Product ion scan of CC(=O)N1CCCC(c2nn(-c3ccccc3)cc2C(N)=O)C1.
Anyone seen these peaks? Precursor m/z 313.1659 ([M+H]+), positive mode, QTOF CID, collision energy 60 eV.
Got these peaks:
+++, above 30% of base peak at m/z 209.1082,171.0923,157.0773,182.0836,226.1348,198.1043,181.0781,197.1080.
Collision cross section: 172.5
